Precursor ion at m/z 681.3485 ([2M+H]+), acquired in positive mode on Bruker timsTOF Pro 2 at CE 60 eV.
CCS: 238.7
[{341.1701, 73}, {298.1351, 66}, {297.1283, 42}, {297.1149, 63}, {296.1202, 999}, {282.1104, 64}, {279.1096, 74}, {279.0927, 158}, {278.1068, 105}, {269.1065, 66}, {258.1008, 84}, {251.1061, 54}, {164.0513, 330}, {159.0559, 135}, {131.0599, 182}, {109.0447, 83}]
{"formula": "C19H21FN4O", "fragments": "298.1351 C17H17FN3O+, 279.0927 C17H12FN2O+, 278.1068 C17H13FN3+, 258.1008 C17H12N3+, 131.0599 C8H7N2+, 109.0447 C7H6F+", "rdbe": "11", "smiles": "CN(C)Cc1ccc(CNC(=O)Cc2n[nH]c3ccccc23)cc1F", "name": "N-({4-[(dimethylamino)methyl]-3-fluorophenyl}methyl)-2-(1H-indazol-3-yl)acetamide"}
